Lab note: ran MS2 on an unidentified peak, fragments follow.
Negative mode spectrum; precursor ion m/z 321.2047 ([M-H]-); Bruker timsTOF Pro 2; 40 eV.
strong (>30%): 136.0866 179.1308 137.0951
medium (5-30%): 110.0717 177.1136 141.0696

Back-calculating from [M-H]-, 321.2047 + 1.0073 yields a neutral mass of 322.2120 Da.
Elemental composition C15H26N6O2 (+0.8 ppm, RDBE 6), picked from 18 formulas within 10 ppm.
Formulas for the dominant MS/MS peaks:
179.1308 C9H15N4-, loss of C6H10N2O2
177.1136 C9H13N4-, loss of C6H12N2O2
136.0866 C7H10N3-, loss of C8H15N3O2
110.0717 C5H8N3-, loss of C10H17N3O2
Annotated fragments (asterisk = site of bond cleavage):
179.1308 *N1CCn2c(C(C)C)nnc2C1C
177.1136 *N1CCn2c(C(C)C)nnc2C1C
110.0717 *c1nnc(C(C)C)n1*
Note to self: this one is CC(NC(=O)N1CCn2c(C(C)C)nnc2C1C)C(=O)N(C)C, C15H26N6O2.
